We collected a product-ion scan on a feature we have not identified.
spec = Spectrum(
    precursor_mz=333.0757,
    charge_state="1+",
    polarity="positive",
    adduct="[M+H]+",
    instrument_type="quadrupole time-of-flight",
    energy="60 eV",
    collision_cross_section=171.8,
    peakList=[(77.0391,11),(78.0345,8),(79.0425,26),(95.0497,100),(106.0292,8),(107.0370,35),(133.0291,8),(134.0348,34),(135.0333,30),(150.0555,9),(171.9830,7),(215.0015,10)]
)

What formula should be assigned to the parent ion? C12H17N2O7S+. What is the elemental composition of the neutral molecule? C12H16N2O7S. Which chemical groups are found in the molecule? ester, amide, alcohol, methoxy, sulfonamide, benzene ring. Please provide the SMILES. COC(=O)C(CO)NS(=O)(=O)c1ccc(OC)c(C(N)=O)c1. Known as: methyl (2S)-2-(3-carbamoyl-4-methoxybenzenesulfonamido)-3-hydroxypropanoate.
